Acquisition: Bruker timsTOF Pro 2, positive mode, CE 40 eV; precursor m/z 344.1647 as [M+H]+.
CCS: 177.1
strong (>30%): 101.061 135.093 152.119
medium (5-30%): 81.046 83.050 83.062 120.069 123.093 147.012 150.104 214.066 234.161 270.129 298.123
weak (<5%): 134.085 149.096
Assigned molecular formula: C15H25N3O4S
Output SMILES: CCOC(=O)CCCCS(=O)(=O)N1CCCC(c2ccn[nH]2)C1
